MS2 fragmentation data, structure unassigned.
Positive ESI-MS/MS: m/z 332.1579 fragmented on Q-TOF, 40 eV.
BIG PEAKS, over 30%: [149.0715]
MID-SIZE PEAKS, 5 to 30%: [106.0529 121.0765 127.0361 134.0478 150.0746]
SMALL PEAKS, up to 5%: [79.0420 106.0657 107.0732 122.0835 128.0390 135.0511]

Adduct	[M+H]+
Formula	C18H19F2N3O
Smiles	CC(NC(=O)N(Cc1ccc(F)cc1F)C1CC1)c1ccncc1
